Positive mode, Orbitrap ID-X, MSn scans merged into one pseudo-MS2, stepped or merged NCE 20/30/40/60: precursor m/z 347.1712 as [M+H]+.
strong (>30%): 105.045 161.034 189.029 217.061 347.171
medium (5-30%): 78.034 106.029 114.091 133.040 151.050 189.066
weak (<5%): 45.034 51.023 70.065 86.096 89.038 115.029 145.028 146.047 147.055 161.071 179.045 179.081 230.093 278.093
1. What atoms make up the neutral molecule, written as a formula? C17H22N4O4
2. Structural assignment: CCn1c(=O)c(=O)[nH]c2cc(C(=O)NCC3CN(C)CCO3)ccc21
